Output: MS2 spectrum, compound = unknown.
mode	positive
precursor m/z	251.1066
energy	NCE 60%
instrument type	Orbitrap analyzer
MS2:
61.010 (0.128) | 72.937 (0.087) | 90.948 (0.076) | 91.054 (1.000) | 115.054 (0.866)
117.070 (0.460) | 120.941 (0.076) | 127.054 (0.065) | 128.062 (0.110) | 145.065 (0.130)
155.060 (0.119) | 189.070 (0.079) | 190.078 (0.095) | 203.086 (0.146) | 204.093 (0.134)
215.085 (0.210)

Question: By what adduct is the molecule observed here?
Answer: [M+H]+
Question: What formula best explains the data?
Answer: C17H14O2
Question: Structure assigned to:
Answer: Ralfuranone L
Question: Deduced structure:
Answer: c1cccc(CC2=C(c3ccccc3)COC2=O)c1
Question: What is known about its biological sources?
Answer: Ralstonia solanacearum
